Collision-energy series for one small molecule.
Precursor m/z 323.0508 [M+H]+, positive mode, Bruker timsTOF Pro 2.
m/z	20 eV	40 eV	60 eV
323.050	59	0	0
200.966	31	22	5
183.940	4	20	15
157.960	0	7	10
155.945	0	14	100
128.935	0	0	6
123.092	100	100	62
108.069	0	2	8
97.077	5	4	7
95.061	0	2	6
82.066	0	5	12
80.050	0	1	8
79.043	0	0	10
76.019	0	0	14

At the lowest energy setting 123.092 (C7H11N2+) is the base peak; at the highest, 155.945 (C5H3BrN+) is.
1. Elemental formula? C13H15BrN4O
2. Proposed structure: Cc1c(C(C)NC(=O)c2cncc(Br)c2)cnn1C
3. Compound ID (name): 5-bromo-N-[1-(1,5-dimethyl-1H-pyrazol-4-yl)ethyl]pyridine-3-carboxamide
